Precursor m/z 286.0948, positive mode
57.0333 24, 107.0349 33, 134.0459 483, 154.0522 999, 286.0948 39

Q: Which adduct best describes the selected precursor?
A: [M+H]+
Q: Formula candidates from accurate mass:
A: C10H12FN5O4 (+0.7 ppm), C11H16N3O4P (-1.1 ppm), C8H14F3N5OS (+1.4 ppm), C10H20FNO3S2 (+2.3 ppm), C11H8FN9 (-4.0 ppm); 13 CHNOPSFCl formulas within 5 ppm
Q: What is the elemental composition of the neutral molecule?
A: C10H12FN5O4
Q: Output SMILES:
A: Nc1nc(F)nc2c1ncn2C1OC(CO)C(O)C1O
Q: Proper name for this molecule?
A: Fludarabine
Q: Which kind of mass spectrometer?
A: Orbitrap ID-X
Q: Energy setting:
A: stepped or merged NCE 20/30/60
